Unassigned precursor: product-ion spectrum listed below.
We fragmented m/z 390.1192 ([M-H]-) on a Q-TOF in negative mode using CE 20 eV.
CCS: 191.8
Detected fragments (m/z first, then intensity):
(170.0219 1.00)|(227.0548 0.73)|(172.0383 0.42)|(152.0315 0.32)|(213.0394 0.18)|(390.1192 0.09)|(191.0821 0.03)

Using [M-H]-, the arithmetic 390.1192 + 1.0073 gives 391.1265 Da for M.
We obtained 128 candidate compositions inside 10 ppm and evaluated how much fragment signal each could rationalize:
C19H21NO8 -0.6 ppm, 100%
C15H17F4N5O3 -0.7 ppm, 100%
C18H16F3N5O2 +2.2 ppm, 100%
Equal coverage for C18H16F3N5O2 and C19H21NO8 in the MS/MS; the formula we report is C18H16F3N5O2 (+2.2 ppm, RDBE 12).
Diagnostic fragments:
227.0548 C9H6F3N4-, loss of C9H9NO2
213.0394 C8H4F3N4-, loss of C10H11NO2
Cleaved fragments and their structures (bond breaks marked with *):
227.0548 *Cn1nnc(-c2cccc(C(F)(F)F)c2)n1
213.0394 *n1nnc(-c2cccc(C(F)(F)F)c2)n1
Thus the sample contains N-[(2-methoxyphenyl)methyl]-2-{5-[3-(trifluoromethyl)phenyl]-2H-1,2,3,4-tetrazol-2-yl}acetamide (C18H16F3N5O2), drawn as COc1ccccc1CNC(=O)Cn1nnc(-c2cccc(C(F)(F)F)c2)n1.
